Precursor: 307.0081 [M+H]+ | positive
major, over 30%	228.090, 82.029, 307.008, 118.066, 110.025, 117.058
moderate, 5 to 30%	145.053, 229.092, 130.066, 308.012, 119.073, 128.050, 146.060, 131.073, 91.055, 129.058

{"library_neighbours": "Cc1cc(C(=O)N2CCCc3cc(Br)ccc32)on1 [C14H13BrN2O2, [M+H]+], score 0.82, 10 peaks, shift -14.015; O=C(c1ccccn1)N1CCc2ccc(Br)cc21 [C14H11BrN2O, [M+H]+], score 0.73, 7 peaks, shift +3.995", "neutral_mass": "306.0004", "formula": "C13H11BrN2O2", "fragments": "228.090 C13H12N2O2+, 145.053 C9H7NO+, 130.066 C9H8N+, 128.050 C9H6N+, 118.066 C8H8N+, 117.058 C8H7N+, 110.025 C5H4NO2+, 82.029 C4H4NO+", "neutral_losses": "Br (a bromine radical) to 228.090", "diagnostic_ions": "91.055 = benzyl/tropylium", "name": "6-bromo-1-(3-methyl-1,2-oxazole-5-carbonyl)-2,3-dihydro-1H-indole", "smiles": "Cc1cc(C(=O)N2CCc3ccc(Br)cc32)on1", "instrument": "Bruker timsTOF Pro 2", "collision_energy": "stepped 20/40/60 eV", "ccs": "158.8"}
